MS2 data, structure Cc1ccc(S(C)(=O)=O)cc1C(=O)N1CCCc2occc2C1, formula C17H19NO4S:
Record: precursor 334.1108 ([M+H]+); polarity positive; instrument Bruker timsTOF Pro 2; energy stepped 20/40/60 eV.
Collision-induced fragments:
strong (>30%): 107.050 121.065 197.027
medium (5-30%): 77.039 91.055 93.071 169.032 334.112
weak (<5%): 79.055 89.039 90.047 95.050 103.055 120.081
